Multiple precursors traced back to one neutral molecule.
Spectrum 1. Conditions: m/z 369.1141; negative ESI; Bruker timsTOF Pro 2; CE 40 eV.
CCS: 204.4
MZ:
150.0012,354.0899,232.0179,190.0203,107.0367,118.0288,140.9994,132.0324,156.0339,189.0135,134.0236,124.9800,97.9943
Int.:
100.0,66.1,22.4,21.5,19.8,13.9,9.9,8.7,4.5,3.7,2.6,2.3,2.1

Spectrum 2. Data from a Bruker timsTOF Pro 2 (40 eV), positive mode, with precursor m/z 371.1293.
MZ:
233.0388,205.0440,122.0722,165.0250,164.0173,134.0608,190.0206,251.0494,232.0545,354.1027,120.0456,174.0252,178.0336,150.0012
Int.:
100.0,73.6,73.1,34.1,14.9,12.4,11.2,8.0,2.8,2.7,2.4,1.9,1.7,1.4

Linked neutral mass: 370.1214 from 369.1141 as [M-H]-; 370.1220 from 371.1293 as [M+H]+
Q: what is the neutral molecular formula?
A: C17H18N6O2S
Q: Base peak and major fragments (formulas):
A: from the [M-H]- precursor, 354.0899 C16H14N6O2S-, 232.0179 C10H6N3O2S-, 190.0203 C7H4N5S-, 150.0012 C7H4NOS-, 107.0367 C4H3N4-
Q: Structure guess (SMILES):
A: C1CCC(NC(=O)c2csc(Nc3ccc(OC)cc3)n2)c2ncnn21
